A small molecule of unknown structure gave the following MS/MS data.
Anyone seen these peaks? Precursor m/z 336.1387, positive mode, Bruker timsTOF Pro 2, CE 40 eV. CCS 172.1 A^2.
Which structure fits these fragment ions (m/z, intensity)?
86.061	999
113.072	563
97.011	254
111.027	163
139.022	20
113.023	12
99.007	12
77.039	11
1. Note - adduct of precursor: [M+H]+
2. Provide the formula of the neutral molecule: C16H21N3O3S
3. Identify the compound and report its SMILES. CC(C)c1nnc(C2COCCN2C(=O)CCc2ccsc2)o1
4. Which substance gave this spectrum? 1-{3-[5-(propan-2-yl)-1,3,4-oxadiazol-2-yl]morpholin-4-yl}-3-(thiophen-3-yl)propan-1-one
